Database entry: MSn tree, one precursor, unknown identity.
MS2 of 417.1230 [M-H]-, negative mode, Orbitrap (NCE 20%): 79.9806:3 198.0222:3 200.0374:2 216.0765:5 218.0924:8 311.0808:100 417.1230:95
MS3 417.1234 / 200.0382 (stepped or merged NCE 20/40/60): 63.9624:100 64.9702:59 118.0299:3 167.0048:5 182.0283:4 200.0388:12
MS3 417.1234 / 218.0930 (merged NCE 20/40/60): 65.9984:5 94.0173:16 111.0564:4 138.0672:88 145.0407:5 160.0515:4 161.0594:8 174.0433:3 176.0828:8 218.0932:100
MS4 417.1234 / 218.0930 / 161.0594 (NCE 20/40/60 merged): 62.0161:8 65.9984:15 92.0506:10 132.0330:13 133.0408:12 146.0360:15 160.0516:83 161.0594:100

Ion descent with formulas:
C19H21N4O5S-, minus C11H11N3O2 gives C8H10NO3S-
C19H21N4O5S-, minus C8H9NO3S gives C11H12N3O2-
Identify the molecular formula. C19H22N4O5S. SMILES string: c1(S(=O)(=O)NCc2ccccc2OC)cc(-c2[nH]ncc2C(=O)N(C)C)oc1C. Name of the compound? 5-(4-{[(2-METHOXYPHENYL)METHYL]SULFAMOYL}-5-METHYLFURAN-2-YL)-N,N-DIMETHYL-1H-PYRAZOLE-4-CARBOXAMIDE.
